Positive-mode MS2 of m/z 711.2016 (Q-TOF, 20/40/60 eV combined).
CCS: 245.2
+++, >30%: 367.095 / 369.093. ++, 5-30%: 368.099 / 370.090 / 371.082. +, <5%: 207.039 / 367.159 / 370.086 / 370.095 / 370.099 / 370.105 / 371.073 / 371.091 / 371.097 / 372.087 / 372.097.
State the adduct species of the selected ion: [2M+Na]+
Which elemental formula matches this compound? C16H22Cl2N2O2
What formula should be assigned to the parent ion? C32H44Cl4N4NaO4+
